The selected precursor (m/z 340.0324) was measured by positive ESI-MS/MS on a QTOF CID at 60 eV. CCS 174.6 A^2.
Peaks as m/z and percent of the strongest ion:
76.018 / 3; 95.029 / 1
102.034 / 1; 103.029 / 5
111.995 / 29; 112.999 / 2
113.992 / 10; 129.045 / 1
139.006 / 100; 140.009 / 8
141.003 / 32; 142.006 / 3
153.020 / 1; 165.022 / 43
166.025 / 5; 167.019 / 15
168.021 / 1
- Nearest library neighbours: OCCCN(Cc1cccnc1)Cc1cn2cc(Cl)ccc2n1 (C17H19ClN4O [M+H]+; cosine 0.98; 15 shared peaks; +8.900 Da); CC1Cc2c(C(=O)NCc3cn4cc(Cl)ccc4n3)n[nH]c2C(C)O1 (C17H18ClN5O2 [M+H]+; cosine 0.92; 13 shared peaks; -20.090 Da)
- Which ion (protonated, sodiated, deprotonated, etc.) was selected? [M+H]+
- What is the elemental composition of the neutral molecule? C14H11ClFN3O2S
- Assign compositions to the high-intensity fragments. 165.022 C8H6ClN2+
- Give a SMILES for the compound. O=S(=O)(NCc1cn2cc(Cl)ccc2n1)c1ccc(F)cc1
